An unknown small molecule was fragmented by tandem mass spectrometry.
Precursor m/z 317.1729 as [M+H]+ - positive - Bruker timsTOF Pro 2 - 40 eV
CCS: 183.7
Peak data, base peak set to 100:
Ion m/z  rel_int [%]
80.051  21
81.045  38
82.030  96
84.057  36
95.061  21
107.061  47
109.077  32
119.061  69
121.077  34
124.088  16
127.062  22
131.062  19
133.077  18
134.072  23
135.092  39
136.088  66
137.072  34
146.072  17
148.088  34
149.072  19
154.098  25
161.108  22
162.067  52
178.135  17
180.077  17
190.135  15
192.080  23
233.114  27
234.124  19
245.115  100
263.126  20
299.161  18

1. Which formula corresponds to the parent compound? C15H20N6O2
2. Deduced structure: n1cc(C(=O)NC2CCOC2c2cnn(CC3CC3)c2)n(C)n1
